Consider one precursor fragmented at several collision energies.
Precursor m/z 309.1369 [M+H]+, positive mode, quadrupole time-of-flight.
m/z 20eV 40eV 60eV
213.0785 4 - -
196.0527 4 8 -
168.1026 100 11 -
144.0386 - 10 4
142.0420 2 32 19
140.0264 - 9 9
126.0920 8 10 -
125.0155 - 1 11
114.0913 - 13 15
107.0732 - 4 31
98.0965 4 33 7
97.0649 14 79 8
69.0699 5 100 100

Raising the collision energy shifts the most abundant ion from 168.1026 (C9H14NO2+) to 69.0699 (C5H9+).
fragments: 168.1026 C9H14NO2+; 142.0420 C7H9ClN+; 125.0155 C7H6Cl+; 114.0913 C6H12NO+; 107.0732 C7H9N+; 98.0965 C6H12N+; 97.0649 C6H9O+; 69.0699 C5H9+
formula: C16H21ClN2O2
smiles: Cc1ccc(NC(=O)CCNC(=O)C2CCCC2)cc1Cl
